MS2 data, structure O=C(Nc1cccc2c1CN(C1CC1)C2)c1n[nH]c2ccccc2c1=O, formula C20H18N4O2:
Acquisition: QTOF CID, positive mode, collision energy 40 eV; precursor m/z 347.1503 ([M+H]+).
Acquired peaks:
90.035 5 C6H4N+
117.045 8 C7H5N2+
120.044 6 C7H6NO+
120.081 12 C8H10N+
132.081 7 C9H10N+
133.077 8 C8H9N2+
143.073 9 C10H9N+
145.040 100 C8H5N2O+
146.097 12 C10H12N+
158.097 10 C11H12N+
159.056 5 C9H7N2O+
173.035 53 C9H5N2O2+
173.108 18 C11H13N2+
175.124 39 C11H15N2+
199.087 15 C12H11N2O+
201.103 11 C12H13N2O+
234.103 13 C15H12N3+
274.098 6 C17H12N3O+
278.093 12 C16H12N3O2+
345.135 6
